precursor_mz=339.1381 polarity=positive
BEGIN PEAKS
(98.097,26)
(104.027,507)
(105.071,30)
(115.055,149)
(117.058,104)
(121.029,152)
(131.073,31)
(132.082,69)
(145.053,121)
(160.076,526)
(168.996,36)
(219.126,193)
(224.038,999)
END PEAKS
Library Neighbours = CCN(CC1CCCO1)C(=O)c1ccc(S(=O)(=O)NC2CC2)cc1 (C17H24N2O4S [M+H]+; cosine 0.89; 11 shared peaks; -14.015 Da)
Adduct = [M+H]+
Neutral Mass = 338.1300
Formula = C16H22N2O4S
Fragments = 224.038 C10H10NO3S+; 219.126 C13H17NO2+; 160.076 C10H10NO+; 145.053 C9H7NO+; 104.027 C7H4O+
Rdbe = 7
Groups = amide; sulfonamide; benzene ring
Smiles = CC1CN(C(=O)c2ccc(S(=O)(=O)NC3CC3)cc2)CCCO1
Instrument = Bruker timsTOF Pro 2
Collision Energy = 40 eV
Ccs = 184.1
